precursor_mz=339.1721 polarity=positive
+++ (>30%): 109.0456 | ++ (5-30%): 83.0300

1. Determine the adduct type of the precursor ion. [M+H]+
2. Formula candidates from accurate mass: C17H23FN2O4 (+1.9 ppm), C15H28FO5P (-3.0 ppm), C25H22O (-6.6 ppm); 44 CHNOPSFCl formulas within 10 ppm
3. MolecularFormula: C17H23FN2O4
4. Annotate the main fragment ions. 109.0456 C7H6F+
5. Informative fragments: 109.0456 = fluorobenzyl
6. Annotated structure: COC(=O)C(CNC(=O)C1CCCN1Cc1ccc(F)cc1)OC
7. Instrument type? Bruker timsTOF Pro 2
8. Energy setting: 60 eV
9. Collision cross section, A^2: 177.1
